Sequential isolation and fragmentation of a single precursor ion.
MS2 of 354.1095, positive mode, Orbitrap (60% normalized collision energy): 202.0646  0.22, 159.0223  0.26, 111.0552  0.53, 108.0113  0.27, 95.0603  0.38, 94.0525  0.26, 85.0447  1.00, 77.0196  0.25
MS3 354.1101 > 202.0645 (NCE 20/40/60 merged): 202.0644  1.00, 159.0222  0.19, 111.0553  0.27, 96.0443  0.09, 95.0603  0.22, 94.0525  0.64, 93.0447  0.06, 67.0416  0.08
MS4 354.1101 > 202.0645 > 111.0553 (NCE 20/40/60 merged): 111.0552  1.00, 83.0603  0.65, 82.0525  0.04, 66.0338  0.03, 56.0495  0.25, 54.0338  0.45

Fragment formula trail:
C13H19F3N3O3S+ -(C6H7F3O)-> C7H12N3O2S+
1. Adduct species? [M+H]+
2. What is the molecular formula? C13H18F3N3O3S
3. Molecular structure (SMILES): CCC(CC(F)(F)F)C(=O)Nc1ccc(S(=O)(=O)N(C)C)cn1
